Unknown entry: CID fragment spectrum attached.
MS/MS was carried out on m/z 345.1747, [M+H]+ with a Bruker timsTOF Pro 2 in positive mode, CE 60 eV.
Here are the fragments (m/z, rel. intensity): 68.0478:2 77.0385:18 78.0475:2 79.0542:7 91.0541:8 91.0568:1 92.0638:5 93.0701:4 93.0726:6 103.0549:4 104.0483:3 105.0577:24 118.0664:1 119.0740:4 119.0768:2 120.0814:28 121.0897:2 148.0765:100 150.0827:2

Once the [M+H]+ adduct is accounted for, M = 345.1747 - 1.0073 = 344.1674 Da.
50 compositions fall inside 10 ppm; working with C18H24N4OS (+1.0 ppm; RDBE 9).
Going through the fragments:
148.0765 C9H10NO+, loss of C9H15N3S
120.0814 C8H10N+, loss of C10H15N3OS
105.0577 C7H7N+, loss of C11H18N3OS
103.0549 C8H7+, loss of C10H18N4OS
91.0541 C7H7+, loss of C11H18N4OS
79.0542 C6H7+, loss of C12H18N4OS
77.0385 C6H5+, loss of C12H20N4OS; phenyl
Portions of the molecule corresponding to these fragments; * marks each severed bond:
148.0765 *C(=O)c1ccc(N(C)C)cc1
120.0814 *c1ccc(N(C)C)cc1
79.0542 *c1ccc(*)cc1
77.0385 *c1ccc(*)cc1
With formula C18H24N4OS, the structure that explains the spectrum is Cc1ncc(CN2CCN(C(=O)c3ccc(N(C)C)cc3)CC2)s1.
